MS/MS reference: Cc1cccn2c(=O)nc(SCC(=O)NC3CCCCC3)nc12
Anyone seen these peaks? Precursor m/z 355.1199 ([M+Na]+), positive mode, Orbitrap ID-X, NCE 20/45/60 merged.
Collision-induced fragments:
strong [above 30% of base peak]: 114.0908 [C6H12NO+] 355.1195 [C16H20N4NaO2S+]
medium [5-30%]: 56.0493 [C3H6N+] 167.0272
weak [below 5%]: 83.0850 [C6H11+]
